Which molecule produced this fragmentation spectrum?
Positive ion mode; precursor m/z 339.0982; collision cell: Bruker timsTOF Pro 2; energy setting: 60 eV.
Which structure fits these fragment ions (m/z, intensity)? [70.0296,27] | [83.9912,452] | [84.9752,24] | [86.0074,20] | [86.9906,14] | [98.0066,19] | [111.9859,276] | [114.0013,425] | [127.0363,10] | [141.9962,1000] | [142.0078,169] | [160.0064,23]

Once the [M+H]+ adduct is accounted for, M = 339.0982 - 1.0073 = 338.0909 Da.
Of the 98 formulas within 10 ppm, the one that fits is C16H16F2N2O2S (+2.6 ppm, RDBE 9).
Top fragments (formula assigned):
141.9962 C5H4NO2S+, loss of C11H13F2N
114.0013 C4H4NOS+, loss of C12H13F2NO
Fragment-to-structure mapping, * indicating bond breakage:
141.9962 *C(=O)c1csc(CO)n1
114.0013 *c1csc(CO)n1
Structure: O=C(c1csc(CO)n1)N1CCC(c2ccc(F)c(F)c2)CC1 (C16H16F2N2O2S).
